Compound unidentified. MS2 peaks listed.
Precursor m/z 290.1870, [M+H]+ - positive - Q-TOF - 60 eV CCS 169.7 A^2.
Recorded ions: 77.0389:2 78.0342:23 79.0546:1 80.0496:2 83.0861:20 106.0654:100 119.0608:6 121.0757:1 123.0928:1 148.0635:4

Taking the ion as [M+H]+, the neutral mass is 290.1870 - 1.0073 = 289.1797 Da.
10 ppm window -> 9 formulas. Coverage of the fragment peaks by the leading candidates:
C9H23N9S 0.0 ppm, 93%
C16H23N3O2 +2.4 ppm, 100%
C14H28NO3P -3.3 ppm, 23%
C15H28ClNO2 -3.9 ppm, 19%
C9H20FN9O +7.7 ppm, 96%
Since C16H23N3O2 explains more fragment intensity than any rival, it was chosen (+2.4 ppm, RDBE 7).
Main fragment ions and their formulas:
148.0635 C8H8N2O+, loss of C8H16NO
119.0608 C7H7N2+, loss of C9H17NO2
106.0654 C7H8N+, loss of C9H16N2O2
83.0861 C6H11+, loss of C10H13N3O2
78.0342 C5H4N+, loss of C11H20N2O2
The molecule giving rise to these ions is CC(NC(=O)CNC(=O)C1CCCCC1)c1ccccn1 (C16H23N3O2).
